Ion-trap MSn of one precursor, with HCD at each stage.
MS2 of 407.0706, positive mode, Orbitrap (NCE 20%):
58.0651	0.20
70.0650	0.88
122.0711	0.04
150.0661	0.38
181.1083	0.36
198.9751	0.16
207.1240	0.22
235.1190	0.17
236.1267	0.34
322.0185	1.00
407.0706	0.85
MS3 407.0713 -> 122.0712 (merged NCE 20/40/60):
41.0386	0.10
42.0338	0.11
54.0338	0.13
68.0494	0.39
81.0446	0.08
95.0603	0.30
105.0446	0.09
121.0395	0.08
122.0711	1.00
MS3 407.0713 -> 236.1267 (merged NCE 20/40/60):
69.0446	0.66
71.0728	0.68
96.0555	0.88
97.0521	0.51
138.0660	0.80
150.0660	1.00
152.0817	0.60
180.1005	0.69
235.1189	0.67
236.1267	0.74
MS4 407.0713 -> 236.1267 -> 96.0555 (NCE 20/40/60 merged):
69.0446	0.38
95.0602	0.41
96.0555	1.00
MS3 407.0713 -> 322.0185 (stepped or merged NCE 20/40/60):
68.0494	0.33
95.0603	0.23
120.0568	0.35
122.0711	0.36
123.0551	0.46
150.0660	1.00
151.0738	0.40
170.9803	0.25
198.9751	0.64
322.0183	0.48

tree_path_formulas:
C17H20BrN4O3+ -(C11H12BrNO3)-> C6H8N3+
C17H20BrN4O3+ -(C6H4BrO)-> C11H16N4O2+ -(C7H10NO2)-> C4H6N3+
C17H20BrN4O3+ -(C4H7NO)-> C13H13BrN3O2+
Which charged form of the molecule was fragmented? [M+H]+. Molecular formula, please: C17H19BrN4O3. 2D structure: CC(Oc1ccc(Br)cc1)C(=O)Nc1cnn(CC(=O)NC2CC2)c1.
